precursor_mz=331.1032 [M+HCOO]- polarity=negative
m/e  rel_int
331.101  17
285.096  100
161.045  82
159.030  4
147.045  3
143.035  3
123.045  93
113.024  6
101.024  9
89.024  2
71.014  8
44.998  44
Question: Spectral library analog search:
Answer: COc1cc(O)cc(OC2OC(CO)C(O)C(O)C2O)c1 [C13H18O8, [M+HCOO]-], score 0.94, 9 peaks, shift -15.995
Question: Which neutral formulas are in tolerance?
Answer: C13H18O7 (-0.9 ppm), C8H15N8O2P (-2.0 ppm), C14H22O2S2 (-3.9 ppm); 19 CHNOPSFCl formulas within 5 ppm
Question: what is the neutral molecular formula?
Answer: C13H18O7
Question: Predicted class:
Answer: Organooxygen compounds / Carbohydrates and carbohydrate conjugates
Question: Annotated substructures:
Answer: phenol; alcohol; glycoside; benzene ring
Question: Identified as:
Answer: Orcinol glucoside
Question: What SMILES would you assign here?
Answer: Oc1cc(C)cc(OC2OC(CO)C(O)C(O)C2O)c1
Question: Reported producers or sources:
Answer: Molineria capitulata, Helichrysum arenarium, Curculigo orchioides, among others
Question: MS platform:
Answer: Orbitrap ID-X
Question: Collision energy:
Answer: NCE 15%
